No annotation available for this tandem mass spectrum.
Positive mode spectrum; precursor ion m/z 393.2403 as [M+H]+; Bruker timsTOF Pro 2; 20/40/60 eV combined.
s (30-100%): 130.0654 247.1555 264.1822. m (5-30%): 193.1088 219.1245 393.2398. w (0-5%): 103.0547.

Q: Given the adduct [M+H]+, what is the neutral mass? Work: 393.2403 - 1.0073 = 392.2330 Da.
48 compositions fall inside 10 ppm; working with C22H28N6O (+1.4 ppm; RDBE 12).
Assigned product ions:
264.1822 C13H22N5O+, loss of C9H7N
247.1555 C13H19N4O+, loss of C9H10N2
219.1245 C11H15N4O+, loss of C11H14N2
193.1088 C9H13N4O+, loss of C13H16N2
130.0654 C9H8N+, loss of C13H21N5O
Substructure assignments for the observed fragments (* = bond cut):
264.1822 *NC1CCCN(c2cc(N3CCOCC3)ncn2)C1
247.1555 *C1CCCN(c2cc(N3CCOCC3)ncn2)C1
130.0654 *Cc1cccc2cc[nH]c12
Assigned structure c1cc(CNC2CCCN(c3cc(N4CCOCC4)ncn3)C2)c2[nH]ccc2c1; molecular formula C22H28N6O.
